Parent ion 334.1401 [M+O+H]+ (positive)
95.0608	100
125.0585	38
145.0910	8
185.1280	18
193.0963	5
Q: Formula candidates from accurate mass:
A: C16H19N3O4 (+1.1 ppm), C11H19F4N3O3 (+5.2 ppm), C12H25ClFNO5 (-8.3 ppm); 41 CHNOPSFCl formulas within 10 ppm
Q: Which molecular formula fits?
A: C16H19N3O4
Q: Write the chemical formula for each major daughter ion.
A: 193.0963 C10H13N2O2+; 125.0585 C7H9O2+; 95.0608 C5H7N2+
Q: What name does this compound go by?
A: 3-[5-(methoxymethyl)furan-2-yl]-N-(pyridin-4-yl)morpholine-4-carboxamide
Q: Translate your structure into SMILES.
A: c1cnccc1NC(=O)N1CCOCC1c1ccc(COC)o1
Q: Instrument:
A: Bruker timsTOF Pro 2
Q: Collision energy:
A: 40 eV
Q: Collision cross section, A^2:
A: 184.5
